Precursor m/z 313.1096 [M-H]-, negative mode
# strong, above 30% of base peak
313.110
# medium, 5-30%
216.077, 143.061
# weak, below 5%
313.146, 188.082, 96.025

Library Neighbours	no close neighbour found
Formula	C16H15FN4O2
Precursor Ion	C16H14FN4O2-
Fragments	216.077 C11H10N3O2-, 188.082 C10H10N3O-, 143.061 C9H7N2-
Rdbe	11
Smiles	c1ncc(N2CCCC2=O)cc1CNC(=O)c1cncc(F)c1
Instrument	Orbitrap ID-X
Collision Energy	NCE 20
